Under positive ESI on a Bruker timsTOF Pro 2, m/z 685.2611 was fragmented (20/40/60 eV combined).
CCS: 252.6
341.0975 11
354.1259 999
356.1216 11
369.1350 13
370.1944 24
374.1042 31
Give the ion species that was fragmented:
[2M+Na]+
What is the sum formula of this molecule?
C17H21N3O2S
Calc. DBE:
9
